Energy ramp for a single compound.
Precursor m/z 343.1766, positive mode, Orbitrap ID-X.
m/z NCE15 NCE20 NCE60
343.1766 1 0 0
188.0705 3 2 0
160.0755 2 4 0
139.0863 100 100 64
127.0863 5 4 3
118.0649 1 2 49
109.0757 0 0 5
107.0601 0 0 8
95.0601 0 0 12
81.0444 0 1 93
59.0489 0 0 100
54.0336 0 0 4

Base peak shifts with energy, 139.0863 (C7H11N2O+) first, then 59.0489 (C3H7O+) at the top of the ramp.
Adduct	[M+H]+
Fragments	139.0863 C7H11N2O+, 118.0649 C8H8N+, 95.0601 C5H7N2+, 81.0444 C4H5N2+, 59.0489 C3H7O+
Formula	C18H22N4O3
Smiles	COCCn1cc(CNC(=O)C2Cc3ccccc3N2C(C)=O)cn1
